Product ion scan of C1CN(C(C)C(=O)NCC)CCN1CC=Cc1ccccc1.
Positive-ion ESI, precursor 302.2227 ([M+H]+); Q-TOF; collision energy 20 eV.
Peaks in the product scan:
84.068 (2.7) (C4H8N2+); 111.092 (6.2) (C6H11N2+); 113.107 (2.9) (C6H13N2+); 115.055 (2.6) (C9H7+); 117.070 (100.0) (C9H9+); 184.145 (24.2) (C9H18N3O+); 229.170 (10.8) (C15H21N2+); 302.223 (46.6) (C18H28N3O+)
